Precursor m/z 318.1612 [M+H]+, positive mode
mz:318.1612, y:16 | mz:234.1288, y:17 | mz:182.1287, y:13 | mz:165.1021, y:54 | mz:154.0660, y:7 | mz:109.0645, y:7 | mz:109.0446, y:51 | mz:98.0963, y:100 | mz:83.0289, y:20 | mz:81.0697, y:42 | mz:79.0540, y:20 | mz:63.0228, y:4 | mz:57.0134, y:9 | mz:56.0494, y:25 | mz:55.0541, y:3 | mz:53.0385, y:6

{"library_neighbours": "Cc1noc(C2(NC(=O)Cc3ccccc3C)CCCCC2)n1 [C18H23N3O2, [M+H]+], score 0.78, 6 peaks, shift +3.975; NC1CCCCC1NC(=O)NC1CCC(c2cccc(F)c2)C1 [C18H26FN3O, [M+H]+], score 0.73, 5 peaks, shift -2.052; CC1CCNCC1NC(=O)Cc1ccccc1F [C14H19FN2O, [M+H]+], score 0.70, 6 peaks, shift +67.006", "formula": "C17H20FN3O2", "precursor_ion": "C17H21FN3O2+", "fragments": "165.1021 C9H13N2O+, 109.0446 C7H6F+, 98.0963 C6H12N+, 81.0697 C6H9+, 79.0540 C6H7+", "rdbe": "9", "smiles": "Cc1noc(C2(NC(=O)Cc3ccc(F)cc3)CCCCC2)n1", "instrument": "Orbitrap ID-X, MSn scans merged into one pseudo-MS2", "collision_energy": "merged NCE 20/30/40/60"}
